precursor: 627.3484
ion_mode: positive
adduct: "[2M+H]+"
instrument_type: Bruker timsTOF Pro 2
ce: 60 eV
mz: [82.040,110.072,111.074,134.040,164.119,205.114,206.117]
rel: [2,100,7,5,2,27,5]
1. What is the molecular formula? C17H20FN5
2. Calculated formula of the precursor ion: C34H41F2N10+
3. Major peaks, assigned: 205.114 C12H14FN2+, 134.040 C8H5FN+, 110.072 C5H8N3+
4. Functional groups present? secondary amine; nitrile; benzene ring; aryl fluoride
5. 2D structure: C(NC(c1nnc2n1CCC2)C(C)C)c1cc(C#N)ccc1F
